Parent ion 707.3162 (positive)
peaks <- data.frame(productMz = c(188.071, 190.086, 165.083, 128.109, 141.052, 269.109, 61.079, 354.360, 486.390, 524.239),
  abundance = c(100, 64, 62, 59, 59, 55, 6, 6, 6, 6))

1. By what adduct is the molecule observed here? [2M+H]+
2. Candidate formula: C20H20FN3O2
3. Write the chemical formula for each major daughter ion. 190.086 C11H12NO2+, 188.071 C11H10NO2+
4. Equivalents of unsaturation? 12
5. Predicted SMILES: N1(C(=O)c2cccc(C(=O)NC3CC3)c2)CCN(C)c2ccc(F)cc21
6. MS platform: Bruker timsTOF Pro 2
7. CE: 60 eV
8. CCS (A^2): 245.5
